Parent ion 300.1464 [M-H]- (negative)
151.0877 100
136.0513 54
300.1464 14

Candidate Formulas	C15H19N5O2 (-0.7 ppm), C10H19F4N5O (+3.7 ppm), C10H22F3N5S (-3.7 ppm); 22 CHNOPSFCl formulas within 10 ppm
Formula	C15H19N5O2
Precursor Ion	C15H18N5O2-
Smiles	Cc1ncncc1C(=O)NCC1CCCOC1c1cn[nH]c1
Instrument	Bruker timsTOF Pro 2
Collision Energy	20 eV
Ccs	172.2
